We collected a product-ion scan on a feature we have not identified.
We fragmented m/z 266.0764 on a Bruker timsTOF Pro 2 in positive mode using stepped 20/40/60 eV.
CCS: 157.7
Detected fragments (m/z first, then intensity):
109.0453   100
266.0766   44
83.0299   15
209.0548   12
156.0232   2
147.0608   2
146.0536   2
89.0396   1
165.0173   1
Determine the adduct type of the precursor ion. [M+H]+. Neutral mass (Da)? 265.0685. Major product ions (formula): 109.0453 C7H6F+. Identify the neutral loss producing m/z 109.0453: C5H7N3OS. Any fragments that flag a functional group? 109.0453 = fluorobenzyl. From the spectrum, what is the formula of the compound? C12H12FN3OS. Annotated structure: c1cc(F)ccc1CN(C)C(=O)c1snnc1C. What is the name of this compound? N-[(4-fluorophenyl)methyl]-N,4-dimethyl-1,2,3-thiadiazole-5-carboxamide.
